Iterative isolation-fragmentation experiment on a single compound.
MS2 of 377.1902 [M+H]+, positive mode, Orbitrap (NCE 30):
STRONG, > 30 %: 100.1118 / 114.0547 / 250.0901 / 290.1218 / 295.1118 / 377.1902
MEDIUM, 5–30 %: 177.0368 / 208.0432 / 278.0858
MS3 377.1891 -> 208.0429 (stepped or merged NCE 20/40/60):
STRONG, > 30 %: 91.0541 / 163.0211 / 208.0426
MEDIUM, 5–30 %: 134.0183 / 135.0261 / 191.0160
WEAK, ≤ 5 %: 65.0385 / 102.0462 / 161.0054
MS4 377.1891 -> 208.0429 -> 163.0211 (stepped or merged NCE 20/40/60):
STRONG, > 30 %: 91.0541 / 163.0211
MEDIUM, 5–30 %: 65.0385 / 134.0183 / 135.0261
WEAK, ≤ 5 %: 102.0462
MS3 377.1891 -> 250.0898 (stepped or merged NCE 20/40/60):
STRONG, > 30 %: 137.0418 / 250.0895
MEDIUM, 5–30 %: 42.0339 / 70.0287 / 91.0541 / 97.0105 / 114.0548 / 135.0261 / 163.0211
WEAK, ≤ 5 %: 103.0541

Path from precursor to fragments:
C20H29N2O3S+ -(C10H19NO)-> C10H10NO2S+ -(CH3NO)-> C9H7OS+
C20H29N2O3S+ -(C7H13NO)-> C13H16NO2S+
Predicted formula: C20H28N2O3S. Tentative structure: O=C(NC1CCCCC1)C1CCc2sc(C(=O)N3CCOCC3)cc2C1. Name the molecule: N-CYCLOHEXYL-2-(MORPHOLINE-4-CARBONYL)-4,5,6,7-TETRAHYDRO-1-BENZOTHIOPHENE-5-CARBOXAMIDE.
